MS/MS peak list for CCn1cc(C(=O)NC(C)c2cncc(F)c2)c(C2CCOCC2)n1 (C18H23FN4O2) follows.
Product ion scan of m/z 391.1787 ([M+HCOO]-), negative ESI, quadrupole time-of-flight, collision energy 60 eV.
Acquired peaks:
- LARGE: 96.025 / 150.024
- MEDIUM: 76.018
- SMALL: 121.077
